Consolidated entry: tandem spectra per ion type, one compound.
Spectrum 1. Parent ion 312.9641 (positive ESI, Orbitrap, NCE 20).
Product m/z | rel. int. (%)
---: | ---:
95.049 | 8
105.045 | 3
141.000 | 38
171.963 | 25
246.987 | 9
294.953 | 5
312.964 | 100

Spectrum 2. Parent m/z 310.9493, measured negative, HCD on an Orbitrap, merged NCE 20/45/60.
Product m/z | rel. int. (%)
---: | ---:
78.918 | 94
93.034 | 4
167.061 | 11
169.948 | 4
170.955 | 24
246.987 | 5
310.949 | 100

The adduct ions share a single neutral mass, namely 311.9568 from 312.9641 as [M+H]+; 311.9566 from 310.9493 as [M-H]-.
Proposed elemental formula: C11H9BrN2O2S. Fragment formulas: from the [M+H]+ precursor, 294.953 C11H8BrN2OS+; 171.963 C5H5BrN2+; 141.000 C6H5O2S+. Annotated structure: O=S(=O)(Nc1ccc(Br)cn1)c1ccccc1.
